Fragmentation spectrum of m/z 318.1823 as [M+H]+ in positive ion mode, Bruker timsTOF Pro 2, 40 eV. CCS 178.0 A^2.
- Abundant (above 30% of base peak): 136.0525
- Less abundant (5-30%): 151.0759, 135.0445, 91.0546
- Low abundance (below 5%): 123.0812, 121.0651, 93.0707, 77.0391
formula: C17H23N3O3
precursor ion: C17H24N3O3+
smiles: COc1cccc(Cn2nccc2NC(=O)CC(C)C)c1OC
name: N-{1-[(2,3-dimethoxyphenyl)methyl]-1H-pyrazol-5-yl}-3-methylbutanamide
